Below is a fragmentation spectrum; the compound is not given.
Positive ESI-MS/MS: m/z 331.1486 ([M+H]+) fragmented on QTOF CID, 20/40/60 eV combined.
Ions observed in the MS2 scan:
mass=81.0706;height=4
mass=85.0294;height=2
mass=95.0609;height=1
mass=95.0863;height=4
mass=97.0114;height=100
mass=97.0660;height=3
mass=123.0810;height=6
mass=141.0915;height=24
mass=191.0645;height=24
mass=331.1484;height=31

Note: [M+H]+ assumed; M = 331.1486 - 1.0073 = 330.1413 Da.
57 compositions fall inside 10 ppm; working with C18H22N2O2S (+3.4 ppm; RDBE 9).
Assigned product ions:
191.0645 C10H11N2S+, loss of C8H12O2
141.0915 C8H13O2+, loss of C10H10N2S
123.0810 C8H11O+, loss of C10H12N2OS
97.0114 C5H5S+, loss of C13H18N2O2
95.0863 C7H11+, loss of C11H12N2O2S
81.0706 C6H9+, loss of C12H14N2O2S
Substructure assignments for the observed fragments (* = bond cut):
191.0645 *N(Cc1ccsc1)c1cccnc1
141.0915 *C(=O)CCC1CCCCO1
97.0114 *Cc1ccsc1
Result: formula C18H22N2O2S, SMILES O1CCCCC1CCC(=O)N(Cc1ccsc1)c1cccnc1
